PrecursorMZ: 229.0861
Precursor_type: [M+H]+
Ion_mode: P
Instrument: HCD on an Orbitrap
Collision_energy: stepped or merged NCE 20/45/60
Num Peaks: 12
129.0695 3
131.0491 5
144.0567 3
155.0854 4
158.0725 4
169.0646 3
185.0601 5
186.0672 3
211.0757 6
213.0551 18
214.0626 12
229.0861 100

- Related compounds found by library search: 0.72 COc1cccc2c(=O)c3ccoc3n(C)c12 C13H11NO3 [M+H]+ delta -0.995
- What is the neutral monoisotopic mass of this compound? 228.0786
- Formula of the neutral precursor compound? C14H12O3
- What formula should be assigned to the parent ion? C14H13O3+
- Major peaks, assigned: 214.0626 C13H10O3+, 213.0551 C13H9O3+, 211.0757 C14H11O2+, 185.0601 C12H9O2+, 158.0725 C11H10O+, 155.0854 C12H11+
- Can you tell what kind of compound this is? Phenylpropanoids and polyketides / Coumarins and derivatives
- What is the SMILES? O1c2cc3oc(=O)ccc3cc2C=CC1(C)C
- Exam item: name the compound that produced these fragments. Xanthyletin
